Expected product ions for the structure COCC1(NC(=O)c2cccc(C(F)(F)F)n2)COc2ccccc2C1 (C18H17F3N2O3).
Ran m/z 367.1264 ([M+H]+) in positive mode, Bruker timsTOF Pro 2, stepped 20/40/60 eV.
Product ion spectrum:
77.039 5 C6H5+
91.055 10 C7H7+
105.070 13 C8H9+
107.050 17 C7H7O+
115.055 22 C9H7+
117.070 18 C9H9+
127.054 5 C10H7+
131.049 64 C9H7O+
133.065 36 C9H9O+
145.065 100 C10H9O+
146.022 28 C6H3F3N+
174.017 10 C7H3F3NO+
177.091 7 C11H13O2+
191.043 9 C7H6F3N2O+
335.101 85 C17H14F3N2O2+
367.127 36 C18H18F3N2O3+
